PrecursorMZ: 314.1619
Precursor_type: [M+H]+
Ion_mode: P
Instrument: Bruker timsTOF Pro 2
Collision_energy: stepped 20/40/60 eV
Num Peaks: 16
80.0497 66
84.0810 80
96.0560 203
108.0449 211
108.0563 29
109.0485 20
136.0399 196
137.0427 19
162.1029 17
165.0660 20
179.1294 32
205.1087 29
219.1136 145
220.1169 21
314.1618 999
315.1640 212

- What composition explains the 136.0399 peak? C7H6NO2+
- Empirical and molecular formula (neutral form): C16H19N5O2
- Rings/DBs: 10
- Groups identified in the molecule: amide, aniline nitrogen, piperidine
- Deduced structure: C1CN(C(=O)c2cc(C3CC3)no2)CCC1Nc1cccnn1
